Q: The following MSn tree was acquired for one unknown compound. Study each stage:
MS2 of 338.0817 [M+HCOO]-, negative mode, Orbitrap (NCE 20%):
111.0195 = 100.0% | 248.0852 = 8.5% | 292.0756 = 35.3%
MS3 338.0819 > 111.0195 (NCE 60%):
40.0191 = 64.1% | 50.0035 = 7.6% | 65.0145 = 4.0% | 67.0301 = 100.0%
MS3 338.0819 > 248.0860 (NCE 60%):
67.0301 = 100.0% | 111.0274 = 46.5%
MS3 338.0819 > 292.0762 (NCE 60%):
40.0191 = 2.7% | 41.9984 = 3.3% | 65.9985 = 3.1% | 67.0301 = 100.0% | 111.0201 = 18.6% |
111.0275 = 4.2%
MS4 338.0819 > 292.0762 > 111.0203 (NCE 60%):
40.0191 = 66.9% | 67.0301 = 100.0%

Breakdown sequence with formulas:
C14H16N3O5S- -(C10H13NO3S)-> C4H3N2O2-
C14H16N3O5S- -(C2H2O4)-> C12H14N3OS-
C14H16N3O5S- -(CH2O2)-> C13H14N3O3S- -(C9H11NOS)-> C4H3N2O2-
Question: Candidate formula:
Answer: C13H15N3O3S
Question: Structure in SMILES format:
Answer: CCc1ccc(C(=O)NCCn2cnc(C(=O)O)c2)s1
